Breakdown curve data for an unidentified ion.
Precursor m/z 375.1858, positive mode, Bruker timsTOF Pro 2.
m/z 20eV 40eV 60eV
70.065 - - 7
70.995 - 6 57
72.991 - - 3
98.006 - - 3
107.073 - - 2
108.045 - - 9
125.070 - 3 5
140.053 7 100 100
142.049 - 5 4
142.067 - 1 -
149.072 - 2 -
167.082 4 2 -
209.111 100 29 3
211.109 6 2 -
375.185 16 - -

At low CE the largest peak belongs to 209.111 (C11H17N2S+); by high CE, 140.053 (C7H10NS+) is largest.
{"adduct": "[M+H]+", "formula": "C19H26N4O2S", "smiles": "c1(OC2CCN(Cc3csc(C(C)C)n3)C2)ccnc(CNC(C)=O)c1"}
